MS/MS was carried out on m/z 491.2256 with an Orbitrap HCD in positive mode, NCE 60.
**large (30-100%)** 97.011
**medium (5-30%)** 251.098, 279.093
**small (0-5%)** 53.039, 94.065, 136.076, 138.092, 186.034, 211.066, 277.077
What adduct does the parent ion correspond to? [M+H]+. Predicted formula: C23H34N6O2S2. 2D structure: C1C(C(=O)NCCN(CCCC)Cc2cccs2)CCCN1c1nnc(N2CCCC2=O)s1.
